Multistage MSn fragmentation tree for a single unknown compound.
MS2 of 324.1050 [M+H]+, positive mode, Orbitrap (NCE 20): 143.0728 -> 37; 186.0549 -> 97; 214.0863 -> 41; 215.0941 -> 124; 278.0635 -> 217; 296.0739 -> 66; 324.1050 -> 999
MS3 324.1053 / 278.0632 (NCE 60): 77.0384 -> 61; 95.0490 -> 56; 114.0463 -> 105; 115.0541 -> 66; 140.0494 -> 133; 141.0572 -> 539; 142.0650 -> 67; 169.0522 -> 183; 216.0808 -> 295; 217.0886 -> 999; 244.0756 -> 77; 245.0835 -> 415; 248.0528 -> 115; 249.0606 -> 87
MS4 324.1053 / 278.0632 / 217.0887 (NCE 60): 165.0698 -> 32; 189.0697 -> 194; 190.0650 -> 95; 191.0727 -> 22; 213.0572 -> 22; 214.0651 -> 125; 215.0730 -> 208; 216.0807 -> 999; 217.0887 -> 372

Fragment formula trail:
C19H18NO2S+, minus C2H6O gives C17H12NOS+
- From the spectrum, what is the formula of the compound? C19H17NO2S
- Structural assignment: CCOC(=O)c1cc2ccccc2nc1CSc1ccccc1
- Which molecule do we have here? ethyl 2-[(phenylsulfanyl)methyl]-3-quinolinecarboxylate
